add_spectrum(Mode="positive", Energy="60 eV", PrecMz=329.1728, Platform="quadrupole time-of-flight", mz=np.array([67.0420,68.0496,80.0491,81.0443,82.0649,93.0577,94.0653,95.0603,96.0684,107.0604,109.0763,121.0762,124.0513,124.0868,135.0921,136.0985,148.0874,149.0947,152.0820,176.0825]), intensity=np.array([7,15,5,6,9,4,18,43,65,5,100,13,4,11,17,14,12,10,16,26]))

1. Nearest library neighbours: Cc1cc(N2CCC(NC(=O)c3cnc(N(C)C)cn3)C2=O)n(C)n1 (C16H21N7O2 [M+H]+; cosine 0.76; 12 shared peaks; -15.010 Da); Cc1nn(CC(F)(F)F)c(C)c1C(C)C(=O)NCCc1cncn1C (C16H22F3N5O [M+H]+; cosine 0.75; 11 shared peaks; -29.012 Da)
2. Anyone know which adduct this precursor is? [M+H]+
3. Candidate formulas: C16H20N6O2 (+2.3 ppm), C13H30ClN2O3P (-8.3 ppm), C17H25FO5 (-9.4 ppm); 46 CHNOPSFCl formulas within 10 ppm
4. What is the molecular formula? C16H20N6O2
5. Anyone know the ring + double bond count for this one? 10
6. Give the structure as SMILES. Cc1nc2cc(=O)[nH]n2c(C)c1CC(=O)NCCc1cncn1C
7. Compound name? 2-{5,7-dimethyl-2-oxo-1H,2H-pyrazolo[1,5-a]pyrimidin-6-yl}-N-[2-(1-methyl-1H-imidazol-5-yl)ethyl]acetamide
